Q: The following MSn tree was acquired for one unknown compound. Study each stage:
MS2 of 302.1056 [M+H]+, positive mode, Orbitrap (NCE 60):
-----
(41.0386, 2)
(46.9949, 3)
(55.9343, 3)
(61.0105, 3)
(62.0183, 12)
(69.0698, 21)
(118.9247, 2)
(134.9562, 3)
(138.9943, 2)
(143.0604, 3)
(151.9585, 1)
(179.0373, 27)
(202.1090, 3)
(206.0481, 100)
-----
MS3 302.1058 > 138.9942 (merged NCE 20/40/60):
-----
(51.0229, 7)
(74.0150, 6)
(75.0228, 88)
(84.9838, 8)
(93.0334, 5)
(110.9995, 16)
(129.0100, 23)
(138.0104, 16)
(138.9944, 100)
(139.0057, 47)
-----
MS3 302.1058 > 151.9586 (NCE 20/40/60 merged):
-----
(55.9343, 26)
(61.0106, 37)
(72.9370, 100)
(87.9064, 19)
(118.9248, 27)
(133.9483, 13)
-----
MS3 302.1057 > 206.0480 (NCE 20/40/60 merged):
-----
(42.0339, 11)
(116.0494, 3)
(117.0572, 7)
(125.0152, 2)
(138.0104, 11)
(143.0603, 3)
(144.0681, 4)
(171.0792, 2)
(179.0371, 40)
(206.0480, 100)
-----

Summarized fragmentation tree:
C16H17ClN3O+ -(C6H8O)-> C10H9ClN3+
Based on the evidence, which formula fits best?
C16H16ClN3O
Annotated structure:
O=C(Nc1cnc(-c2cccc(Cl)c2)nc1)C1CCCC1
